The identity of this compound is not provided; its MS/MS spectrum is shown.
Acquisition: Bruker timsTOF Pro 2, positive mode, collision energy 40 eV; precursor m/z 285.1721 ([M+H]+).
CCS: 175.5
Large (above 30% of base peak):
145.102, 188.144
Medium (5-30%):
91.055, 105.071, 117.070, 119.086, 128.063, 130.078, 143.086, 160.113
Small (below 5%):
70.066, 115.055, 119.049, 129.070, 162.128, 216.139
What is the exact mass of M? 284.1637. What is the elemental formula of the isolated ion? C16H21N4O+. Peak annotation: 188.144 C13H18N+, 145.102 C11H13+, 105.071 C8H9+. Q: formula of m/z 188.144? C13H18N+. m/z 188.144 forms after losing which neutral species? C3H3N3O. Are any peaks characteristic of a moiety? 91.055 = benzyl/tropylium; 70.066 = pyrrolinium (proline/pyrrolidine immonium). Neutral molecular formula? C16H20N4O. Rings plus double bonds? 9. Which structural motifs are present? amide; benzene ring; pyrrolidine. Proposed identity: 1-[3-(2-methylphenyl)pyrrolidin-1-yl]-2-(1H-1,2,4-triazol-1-yl)propan-1-one. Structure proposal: C(=O)(C(C)n1cncn1)N1CCC(c2ccccc2C)C1.
